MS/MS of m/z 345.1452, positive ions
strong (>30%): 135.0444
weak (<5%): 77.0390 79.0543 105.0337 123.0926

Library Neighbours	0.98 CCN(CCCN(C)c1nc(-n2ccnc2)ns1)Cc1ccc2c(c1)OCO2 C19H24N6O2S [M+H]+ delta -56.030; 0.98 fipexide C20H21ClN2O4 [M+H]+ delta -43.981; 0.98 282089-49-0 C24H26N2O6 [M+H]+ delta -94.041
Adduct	[M+H]+
Formula	C18H20N2O5
Rdbe	10
Smiles	O=C(O)c1coc(CN(Cc2ccc3c(c2)OCO3)C2CCCC2)n1
Instrument	Bruker timsTOF Pro 2
Collision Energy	40 eV
Ccs	179.1
